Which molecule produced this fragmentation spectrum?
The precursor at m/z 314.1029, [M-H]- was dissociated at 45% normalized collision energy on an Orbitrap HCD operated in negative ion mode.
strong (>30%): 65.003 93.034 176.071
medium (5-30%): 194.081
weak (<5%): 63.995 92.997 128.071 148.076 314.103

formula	C17H17NO5
smiles	O=C(O)C1CCN(C(=O)c2ccc(Oc3ccccc3)o2)CC1
